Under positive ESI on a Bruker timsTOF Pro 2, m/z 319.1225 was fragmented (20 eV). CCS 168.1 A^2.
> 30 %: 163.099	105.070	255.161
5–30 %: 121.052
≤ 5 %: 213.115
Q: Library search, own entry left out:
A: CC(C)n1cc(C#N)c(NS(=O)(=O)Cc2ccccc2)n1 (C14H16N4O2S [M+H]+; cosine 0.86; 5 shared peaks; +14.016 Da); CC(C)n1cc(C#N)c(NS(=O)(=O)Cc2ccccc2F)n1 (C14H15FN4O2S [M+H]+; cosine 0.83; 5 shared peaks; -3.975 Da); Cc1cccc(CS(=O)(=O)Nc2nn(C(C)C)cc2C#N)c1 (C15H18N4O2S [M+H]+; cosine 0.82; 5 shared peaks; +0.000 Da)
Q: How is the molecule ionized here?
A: [M+H]+
Q: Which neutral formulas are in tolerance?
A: C15H18N4O2S (+0.6 ppm), C10H19ClN8S (+3.2 ppm), C14H23ClN2O2S (-5.2 ppm), C22H19Cl (-7.2 ppm); 57 CHNOPSFCl formulas within 10 ppm
Q: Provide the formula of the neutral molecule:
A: C15H18N4O2S
Q: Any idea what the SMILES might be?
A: Cc1ccccc1CS(=O)(=O)Nc1nn(C(C)C)cc1C#N
Q: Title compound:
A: N-[4-cyano-1-(propan-2-yl)-1H-pyrazol-3-yl]-1-(2-methylphenyl)methanesulfonamide
